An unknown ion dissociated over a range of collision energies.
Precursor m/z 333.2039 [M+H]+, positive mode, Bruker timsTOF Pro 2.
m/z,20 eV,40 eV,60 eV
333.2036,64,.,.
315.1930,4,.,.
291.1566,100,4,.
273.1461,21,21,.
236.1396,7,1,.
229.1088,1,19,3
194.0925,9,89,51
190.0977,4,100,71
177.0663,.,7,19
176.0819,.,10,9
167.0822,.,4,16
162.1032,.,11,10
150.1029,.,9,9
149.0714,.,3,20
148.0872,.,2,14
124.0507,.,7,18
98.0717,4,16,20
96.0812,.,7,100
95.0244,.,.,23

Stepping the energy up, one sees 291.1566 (C13H19N6O2+) lose its lead to 96.0812 (C6H10N+).
formula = C16H24N6O2
smiles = n1cn(C)c(CC2(O)CCCN(c3cc(OC(C)C)ncn3)C2)n1
